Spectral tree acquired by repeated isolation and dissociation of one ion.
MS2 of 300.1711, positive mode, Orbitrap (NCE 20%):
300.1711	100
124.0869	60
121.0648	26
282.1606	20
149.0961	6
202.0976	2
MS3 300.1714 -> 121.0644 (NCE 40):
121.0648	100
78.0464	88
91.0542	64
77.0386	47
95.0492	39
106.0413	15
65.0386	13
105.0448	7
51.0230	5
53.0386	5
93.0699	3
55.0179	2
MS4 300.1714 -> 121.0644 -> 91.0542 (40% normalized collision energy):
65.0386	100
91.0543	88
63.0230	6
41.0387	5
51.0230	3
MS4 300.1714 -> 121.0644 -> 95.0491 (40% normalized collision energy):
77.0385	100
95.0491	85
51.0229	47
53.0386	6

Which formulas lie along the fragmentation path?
C17H22N3O2+ -(C9H13N3O)-> C8H9O+ -(CH2O)-> C7H7+
C17H22N3O2+ -(C9H13N3O)-> C8H9O+ -(C2H2)-> C6H7O+
adduct: [M+H]+
formula: C17H21N3O2
smiles: COc1ccc(CC(C)C(=O)Nc2cc(C3CC3)[nH]n2)cc1
